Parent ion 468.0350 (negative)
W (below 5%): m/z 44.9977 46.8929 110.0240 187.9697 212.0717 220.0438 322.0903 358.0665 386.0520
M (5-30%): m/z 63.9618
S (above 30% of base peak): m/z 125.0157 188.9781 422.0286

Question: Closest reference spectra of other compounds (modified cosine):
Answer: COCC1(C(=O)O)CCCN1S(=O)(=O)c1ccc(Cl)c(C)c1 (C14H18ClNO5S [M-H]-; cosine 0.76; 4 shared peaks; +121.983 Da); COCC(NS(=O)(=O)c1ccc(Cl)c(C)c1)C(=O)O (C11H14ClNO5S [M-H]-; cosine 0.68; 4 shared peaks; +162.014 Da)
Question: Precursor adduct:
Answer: [M+HCOO]-
Question: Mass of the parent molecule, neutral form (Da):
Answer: 423.0366
Question: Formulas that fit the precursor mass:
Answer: C19H18ClNO4S2 (+0.5 ppm), C15H11FN5O7P (-2.9 ppm), C9H16ClF5N3O6P (-4.1 ppm); 137 CHNOPSFCl formulas within 5 ppm
Question: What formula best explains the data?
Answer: C19H18ClNO4S2
Question: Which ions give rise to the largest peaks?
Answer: 422.0286 C19H17ClNO4S2-, 188.9781 C7H6ClO2S-, 125.0157 C7H6Cl-
Question: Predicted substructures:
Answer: amide, sulfone, benzene ring, furan, thiophene, aryl chloride
Question: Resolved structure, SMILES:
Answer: O=C(NCCc1cccs1)c1ccc(CS(=O)(=O)Cc2ccccc2Cl)o1
Question: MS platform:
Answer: Orbitrap ID-X
Question: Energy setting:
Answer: merged NCE 15/20/60
